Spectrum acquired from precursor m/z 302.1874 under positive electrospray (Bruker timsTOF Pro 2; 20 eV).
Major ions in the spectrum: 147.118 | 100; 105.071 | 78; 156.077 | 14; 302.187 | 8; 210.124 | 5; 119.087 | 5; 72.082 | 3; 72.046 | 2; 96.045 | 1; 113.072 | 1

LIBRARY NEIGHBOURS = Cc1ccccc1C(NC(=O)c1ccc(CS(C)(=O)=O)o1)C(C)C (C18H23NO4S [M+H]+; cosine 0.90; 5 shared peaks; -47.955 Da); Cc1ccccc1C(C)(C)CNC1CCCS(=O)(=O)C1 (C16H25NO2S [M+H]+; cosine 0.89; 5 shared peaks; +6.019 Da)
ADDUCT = [M+H]+
NEUTRAL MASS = 301.1790
FORMULA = C17H23N3O2
FRAGMENTS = 210.124 C10H16N3O2+; 156.077 C6H10N3O2+; 147.118 C11H15+; 105.071 C8H9+; 72.082 C4H10N+
SMILES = Cc1cc(CNC(=O)NC(c2ccccc2C)C(C)C)on1
